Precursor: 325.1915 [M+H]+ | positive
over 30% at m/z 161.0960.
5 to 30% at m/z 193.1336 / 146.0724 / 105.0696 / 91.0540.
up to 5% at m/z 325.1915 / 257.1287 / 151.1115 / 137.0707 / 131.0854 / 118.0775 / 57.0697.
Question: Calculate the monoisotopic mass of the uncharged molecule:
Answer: 324.1838
Question: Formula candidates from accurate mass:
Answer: C20H24N2O2 (+1.4 ppm), C14H30Cl2N4 (-1.6 ppm), C10H25FN8OS (-4.3 ppm), C19H29ClO2 (-4.3 ppm); 14 CHNOPSFCl formulas within 5 ppm
Question: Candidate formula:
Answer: C20H24N2O2
Question: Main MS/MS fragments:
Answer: 193.1336 C11H17N2O+, 161.0960 C11H13O+, 146.0724 C10H10O+, 118.0775 C9H10+, 105.0696 C8H9+, 91.0540 C7H7+, 57.0697 C4H9+
Question: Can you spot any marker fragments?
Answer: 91.0540 = benzyl/tropylium; 57.0697 = butyl cation
Question: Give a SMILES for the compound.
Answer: CC(C)(C)c1ccc(C(=O)NNC(=O)CCc2ccccc2)cc1
Question: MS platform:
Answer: Orbitrap ID-X
Question: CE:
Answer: NCE 15/20/60 merged
